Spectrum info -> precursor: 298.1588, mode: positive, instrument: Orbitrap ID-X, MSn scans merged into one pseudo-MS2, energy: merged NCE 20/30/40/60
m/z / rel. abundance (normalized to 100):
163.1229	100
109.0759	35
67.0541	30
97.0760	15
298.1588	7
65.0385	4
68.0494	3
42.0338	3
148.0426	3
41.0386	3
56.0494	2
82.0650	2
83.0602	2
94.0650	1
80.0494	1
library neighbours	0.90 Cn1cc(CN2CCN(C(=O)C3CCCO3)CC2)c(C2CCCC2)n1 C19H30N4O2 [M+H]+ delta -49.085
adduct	[M+H]+
neutral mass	297.1511
candidate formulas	C14H20F5N (-0.2 ppm), C14H23N3O2S (+1.4 ppm), C11H24FN3O3S (-2.4 ppm), C9H18F3N7O (-3.3 ppm), C13H28ClNO2S (-4.7 ppm); 12 CHNOPSFCl formulas within 5 ppm
formula	C14H23N3O2S
fragments	163.1229 C10H15N2+, 109.0759 C6H9N2+, 67.0541 C5H7+
groups	sulfone, tertiary amine, pyrazole
smiles	Cn1cc(CN2CCS(=O)(=O)CC2)c(C2CCCC2)n1
